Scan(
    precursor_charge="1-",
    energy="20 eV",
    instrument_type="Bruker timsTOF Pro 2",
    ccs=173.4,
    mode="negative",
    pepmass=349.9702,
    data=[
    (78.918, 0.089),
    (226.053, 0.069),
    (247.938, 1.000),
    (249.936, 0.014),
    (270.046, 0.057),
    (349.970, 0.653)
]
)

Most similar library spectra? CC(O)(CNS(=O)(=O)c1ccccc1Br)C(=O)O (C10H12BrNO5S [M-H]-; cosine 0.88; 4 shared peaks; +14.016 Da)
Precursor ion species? [M-H]-
Based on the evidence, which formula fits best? C11H14BrNO5S
Ring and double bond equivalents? 5
Which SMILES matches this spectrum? CC(O)(CNc1c(Br)cccc1S(C)(=O)=O)C(=O)O
Putative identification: 3-[(2-bromo-6-methanesulfonylphenyl)amino]-2-hydroxy-2-methylpropanoic acid
